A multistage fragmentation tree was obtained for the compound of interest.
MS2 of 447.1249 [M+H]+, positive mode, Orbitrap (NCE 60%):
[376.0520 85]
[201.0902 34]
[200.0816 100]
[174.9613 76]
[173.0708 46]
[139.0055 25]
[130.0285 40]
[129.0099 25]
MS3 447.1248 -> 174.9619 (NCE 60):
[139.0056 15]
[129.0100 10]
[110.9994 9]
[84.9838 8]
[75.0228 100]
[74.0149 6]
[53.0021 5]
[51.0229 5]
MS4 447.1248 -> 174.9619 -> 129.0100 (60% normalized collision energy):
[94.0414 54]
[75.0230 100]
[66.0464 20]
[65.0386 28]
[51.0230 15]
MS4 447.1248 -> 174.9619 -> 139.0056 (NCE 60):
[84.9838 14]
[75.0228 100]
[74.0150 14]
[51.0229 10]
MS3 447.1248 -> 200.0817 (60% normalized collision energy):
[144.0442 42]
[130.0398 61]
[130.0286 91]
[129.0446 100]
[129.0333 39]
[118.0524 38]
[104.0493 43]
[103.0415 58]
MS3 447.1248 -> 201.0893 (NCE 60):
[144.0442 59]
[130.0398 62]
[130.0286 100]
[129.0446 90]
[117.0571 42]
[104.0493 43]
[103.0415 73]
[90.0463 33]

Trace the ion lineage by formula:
C21H24ClN4O3S+ -(C15H20N4O)-> C6H4ClO2S+
C21H24ClN4O3S+ -(C10H14ClNO2S)-> C11H10N3O+
Best-fit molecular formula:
C21H23ClN4O3S
Structure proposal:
O=c1c2ccccc2c(CNS(=O)(=O)c2cccc(Cl)c2)nn1CCN1CCCC1
